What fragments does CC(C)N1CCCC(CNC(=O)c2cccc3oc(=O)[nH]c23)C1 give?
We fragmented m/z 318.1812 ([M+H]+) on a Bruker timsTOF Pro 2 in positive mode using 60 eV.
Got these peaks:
above 30% of base peak	162.020,106.029,98.097
5-30%	134.024,140.144,78.034,86.097
below 5%	115.124,157.171,96.082
